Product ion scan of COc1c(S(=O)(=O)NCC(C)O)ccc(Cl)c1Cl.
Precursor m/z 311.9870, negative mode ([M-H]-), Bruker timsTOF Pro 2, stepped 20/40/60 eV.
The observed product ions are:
77.9664  6% = NO2S- / 159.9490  27% / 173.9637  10% / 174.9598  16% / 175.9418  6% / 204.9723  13% = C7H6ClO3S- / 223.9092  8% = C6H2Cl2O3S- / 232.9998  3% / 251.9285  8% = C7H4Cl2NO3S- / 253.9425  3% / 276.0107  26% = C10H11ClNO4S- / 311.9878  100% = C10H12Cl2NO4S-
Ion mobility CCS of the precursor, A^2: 164.2
